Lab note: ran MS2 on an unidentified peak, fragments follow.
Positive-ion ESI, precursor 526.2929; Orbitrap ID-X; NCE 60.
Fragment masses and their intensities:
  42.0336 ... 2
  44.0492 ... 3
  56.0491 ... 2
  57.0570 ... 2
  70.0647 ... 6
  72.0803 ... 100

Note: [M+H]+ assumed; M = 526.2929 - 1.0073 = 525.2856 Da.
formula_candidates=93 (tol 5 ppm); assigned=C30H35N7O2; error=+0.8 ppm; rdbe=17
The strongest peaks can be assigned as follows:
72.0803 C4H10N+, loss of C26H26N6O2
70.0647 C4H8N+, loss of C26H28N6O2
44.0492 C2H6N+, loss of C28H30N6O2
Explained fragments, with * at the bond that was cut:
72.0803 *CCN(C)C
70.0647 *CCN(C)C
The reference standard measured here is Almonertinib, C30H35N7O2, C=CC(=O)Nc1cc(Nc2nccc(-c3cn(C4CC4)c4ccccc34)n2)c(OC)cc1N(C)CCN(C)C.
